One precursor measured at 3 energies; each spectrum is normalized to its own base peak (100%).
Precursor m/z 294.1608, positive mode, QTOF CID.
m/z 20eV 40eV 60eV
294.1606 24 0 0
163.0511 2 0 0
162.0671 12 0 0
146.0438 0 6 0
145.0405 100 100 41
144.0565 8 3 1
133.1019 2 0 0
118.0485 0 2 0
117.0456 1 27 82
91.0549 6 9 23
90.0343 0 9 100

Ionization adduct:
[M+H]+
Which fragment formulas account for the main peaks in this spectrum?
162.0671 C8H8N3O+, 145.0405 C8H5N2O+, 117.0456 C7H5N2+, 91.0549 C7H7+
Best-fit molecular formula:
C18H19N3O
Translate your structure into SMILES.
CCC(Cc1ccccc1)NC(=O)c1cccc2cn[nH]c12
